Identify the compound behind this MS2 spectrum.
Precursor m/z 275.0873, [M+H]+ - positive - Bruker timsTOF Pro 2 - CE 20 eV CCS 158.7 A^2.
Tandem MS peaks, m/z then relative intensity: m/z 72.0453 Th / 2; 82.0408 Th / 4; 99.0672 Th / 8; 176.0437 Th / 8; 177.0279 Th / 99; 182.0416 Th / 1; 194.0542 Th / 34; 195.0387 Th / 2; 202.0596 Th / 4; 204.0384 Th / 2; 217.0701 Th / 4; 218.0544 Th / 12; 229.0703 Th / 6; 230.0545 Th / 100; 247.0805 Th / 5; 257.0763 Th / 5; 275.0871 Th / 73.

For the [M+H]+ case the neutral comes to 275.0873 - 1.0073 = 274.0800 Da.
With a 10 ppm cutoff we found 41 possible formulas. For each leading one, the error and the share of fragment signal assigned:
C7H14F3N4O2P -2.3 ppm, 85%
C11H18N2O2S2 -3.5 ppm, 73%
C9H9F3N6O +3.8 ppm, 94%
C9H9F3N6O (+3.8 ppm, RDBE 7) gives the best fit to the product ions.
Given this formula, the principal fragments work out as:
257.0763 C9H8F3N6+, loss of water (H2O)
194.0542 C6H7F3N3O+, loss of C3H3N3
177.0279 C6H4F3N2O+, loss of C3H6N4
176.0437 C6H5F3N3+, loss of C3H5N3O
99.0672 C3H7N4+, loss of C6H3F3N2O
Likely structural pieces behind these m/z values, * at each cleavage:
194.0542 *NC(=O)c1[nH]nc(C(F)(F)F)c1C
177.0279 *C(=O)c1[nH]nc(C(F)(F)F)c1C
99.0672 *NCc1c[nH]nn1
Candidate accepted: Cc1c(C(F)(F)F)n[nH]c1C(=O)NCc1c[nH]nn1, C9H9F3N6O.
